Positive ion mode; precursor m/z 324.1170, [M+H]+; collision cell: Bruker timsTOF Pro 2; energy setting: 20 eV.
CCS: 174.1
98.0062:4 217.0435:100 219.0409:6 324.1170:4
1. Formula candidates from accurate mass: C13H20F2NO4P (-0.2 ppm), C14H20ClF2NO3 (-0.8 ppm), C18H17N3OS (+1.5 ppm); 54 CHNOPSFCl formulas within 10 ppm
2. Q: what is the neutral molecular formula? C18H17N3OS
3. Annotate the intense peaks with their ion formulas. 217.0435 C11H9N2OS+, 98.0062 C4H4NS+
4. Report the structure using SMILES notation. CN(C(=O)c1cccc(NCc2cscn2)c1)c1ccccc1
5. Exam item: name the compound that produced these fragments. N-methyl-N-phenyl-3-{[(1,3-thiazol-4-yl)methyl]amino}benzamide
